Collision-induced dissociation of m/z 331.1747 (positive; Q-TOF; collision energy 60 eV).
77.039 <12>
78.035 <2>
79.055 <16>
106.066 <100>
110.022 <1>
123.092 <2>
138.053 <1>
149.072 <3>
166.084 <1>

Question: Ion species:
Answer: [M+H]+
Question: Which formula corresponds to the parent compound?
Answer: C15H21F3N4O
Question: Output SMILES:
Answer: Cc1cccnc1CNC(=O)NC1CCN(CC(F)(F)F)CC1
